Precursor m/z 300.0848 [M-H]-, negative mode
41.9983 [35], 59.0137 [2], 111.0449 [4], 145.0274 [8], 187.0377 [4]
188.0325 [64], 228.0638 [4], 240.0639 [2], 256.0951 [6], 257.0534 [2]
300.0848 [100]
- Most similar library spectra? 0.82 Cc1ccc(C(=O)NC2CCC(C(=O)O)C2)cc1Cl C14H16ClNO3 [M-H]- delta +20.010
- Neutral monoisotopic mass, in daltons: 301.0926
- Empirical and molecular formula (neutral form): C14H14F3NO3
- Main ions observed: 256.0951 C13H13F3NO-; 228.0638 C11H9F3NO-; 188.0325 C8H5F3NO-; 145.0274 C7H4F3-; 111.0449 C6H7O2-; 41.9983 CNO-
- Peaks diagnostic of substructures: 59.0137 = acetate or sugar cross-ring ion; 41.9983 = cyanate
- Double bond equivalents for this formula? 7
- What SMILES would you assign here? O=C(O)CC1(NC(=O)c2cccc(C(F)(F)F)c2)CCC1
- Instrument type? Orbitrap ID-X
- CE: NCE 20/30/60 merged
